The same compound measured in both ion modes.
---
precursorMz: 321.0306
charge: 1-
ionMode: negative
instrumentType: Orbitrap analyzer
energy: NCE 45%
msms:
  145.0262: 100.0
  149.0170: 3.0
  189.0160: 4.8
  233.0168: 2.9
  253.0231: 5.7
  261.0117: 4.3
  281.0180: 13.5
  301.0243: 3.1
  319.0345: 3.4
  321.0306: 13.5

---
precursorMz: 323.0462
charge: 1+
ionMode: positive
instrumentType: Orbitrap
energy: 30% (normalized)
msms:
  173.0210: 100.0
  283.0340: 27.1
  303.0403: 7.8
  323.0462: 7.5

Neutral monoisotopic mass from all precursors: 322.0379 from 321.0306 as [M-H]-, 322.0389 from 323.0462 as [M+H]+.
What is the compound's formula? C15H9F3N2OS
For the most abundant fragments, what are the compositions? from the [M+H]+ precursor, 303.0403 C15H9F2N2OS+, 283.0340 C15H8FN2OS+, 173.0210 C8H4F3O+
Proposed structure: O=C(Nc1nc2ccccc2s1)c1ccccc1C(F)(F)F
